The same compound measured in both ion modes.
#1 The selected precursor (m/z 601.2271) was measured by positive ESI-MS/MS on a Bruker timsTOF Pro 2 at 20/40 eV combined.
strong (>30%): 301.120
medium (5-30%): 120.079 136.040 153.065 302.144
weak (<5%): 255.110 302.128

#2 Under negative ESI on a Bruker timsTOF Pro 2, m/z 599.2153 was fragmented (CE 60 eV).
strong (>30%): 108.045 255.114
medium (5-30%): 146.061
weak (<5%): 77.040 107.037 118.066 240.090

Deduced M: 300.1099 from 601.2271 as [2M+H]+, 300.1113 from 599.2153 as [2M-H]-.
Chemical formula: C16H16N2O4
Determine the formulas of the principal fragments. from the [2M-H]- precursor, 255.114 C15H15N2O2-, 146.061 C9H8NO-, 118.066 C8H8N-, 108.045 C6H6NO-
Candidate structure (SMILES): c1ccccc1C(C)(NC(=O)c1ccc(=O)n(C)c1)C(=O)O
Compound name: 2-[(1-methyl-6-oxo-1,6-dihydropyridin-3-yl)formamido]-2-phenylpropanoic acid
